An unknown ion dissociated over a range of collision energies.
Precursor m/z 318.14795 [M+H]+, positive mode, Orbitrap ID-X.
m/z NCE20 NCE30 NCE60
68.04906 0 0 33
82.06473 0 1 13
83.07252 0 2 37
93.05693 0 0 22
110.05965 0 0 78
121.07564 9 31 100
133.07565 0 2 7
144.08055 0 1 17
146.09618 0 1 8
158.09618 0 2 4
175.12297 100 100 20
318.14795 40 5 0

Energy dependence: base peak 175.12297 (C11H15N2+) at low CE -> 121.07564 (C7H9N2+) at high CE.
1. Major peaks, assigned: 175.12297 C11H15N2+; 144.08055 C10H10N+; 121.07564 C7H9N2+; 93.05693 C6H7N+; 83.07252 C5H9N+; 82.06473 C5H8N+; 68.04906 C4H6N+
2. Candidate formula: C16H20ClN5
3. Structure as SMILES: n1ccccc1CN1CCC(N(C)c2ncc(Cl)cn2)CC1
